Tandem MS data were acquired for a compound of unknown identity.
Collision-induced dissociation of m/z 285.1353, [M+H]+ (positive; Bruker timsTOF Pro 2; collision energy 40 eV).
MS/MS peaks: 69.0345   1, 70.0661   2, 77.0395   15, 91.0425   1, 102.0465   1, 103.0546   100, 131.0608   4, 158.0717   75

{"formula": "C15H16N4O2", "groups": "imide; benzene ring", "smiles": "n1c(CN2C(=O)CC(C)(C)C2=O)cnn1-c1ccccc1", "name": "3,3-dimethyl-1-[(2-phenyl-2H-1,2,3-triazol-4-yl)methyl]pyrrolidine-2,5-dione"}
